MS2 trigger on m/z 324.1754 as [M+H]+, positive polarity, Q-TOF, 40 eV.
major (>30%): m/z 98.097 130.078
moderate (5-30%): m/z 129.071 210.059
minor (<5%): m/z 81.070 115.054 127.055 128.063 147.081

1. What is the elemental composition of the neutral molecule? C16H25N3O2S
2. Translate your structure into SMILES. NS(=O)(=O)c1ccc2c(c1)C(NC1CCCCNC1)CCC2
